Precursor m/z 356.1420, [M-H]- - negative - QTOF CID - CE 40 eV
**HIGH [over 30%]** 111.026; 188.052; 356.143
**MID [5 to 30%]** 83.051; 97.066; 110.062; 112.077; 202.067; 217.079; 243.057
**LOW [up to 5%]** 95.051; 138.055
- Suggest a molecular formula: C19H20FN3O3
- Which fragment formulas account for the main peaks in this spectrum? 217.079 C12H10FN2O-, 202.067 C12H9FNO-, 188.052 C11H7FNO-, 111.026 C6H4FO-, 110.062 C6H8NO-
- Compound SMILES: O=C1CCCCC(C(=O)NCc2ccnc(Oc3ccc(F)cc3)c2)N1
